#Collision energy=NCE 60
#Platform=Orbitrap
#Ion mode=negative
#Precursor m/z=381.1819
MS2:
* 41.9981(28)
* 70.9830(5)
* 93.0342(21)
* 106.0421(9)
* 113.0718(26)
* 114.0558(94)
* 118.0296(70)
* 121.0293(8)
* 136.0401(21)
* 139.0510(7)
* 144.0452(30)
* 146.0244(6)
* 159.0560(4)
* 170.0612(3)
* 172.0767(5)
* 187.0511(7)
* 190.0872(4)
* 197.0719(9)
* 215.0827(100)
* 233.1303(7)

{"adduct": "[M-H]-", "neutral_mass": "382.1893", "precursor_ion": "C22H25N2O4-", "fragments": "215.0827 C12H11N2O2-, 144.0452 C9H6NO-, 118.0296 C7H4NO-", "diagnostic_ions": "41.9981 = cyanate", "formula": "C22H26N2O4", "rdbe": "11", "groups": "amide, phenol, benzene ring, pyrrolidine", "smiles": "C1CCC(C(=O)NCCc2ccc(O)cc2)N1C(=O)c1ccccc1OCC"}
